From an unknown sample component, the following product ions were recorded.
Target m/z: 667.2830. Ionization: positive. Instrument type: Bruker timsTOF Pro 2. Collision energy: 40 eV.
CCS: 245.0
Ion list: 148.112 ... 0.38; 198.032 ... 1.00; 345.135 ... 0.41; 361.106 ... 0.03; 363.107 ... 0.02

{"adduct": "[2M+Na]+", "formula": "C15H22N4O2S", "smiles": "Cc1nc(S(=O)(=O)NC(C)c2ccccc2N(C)C)cn1C"}
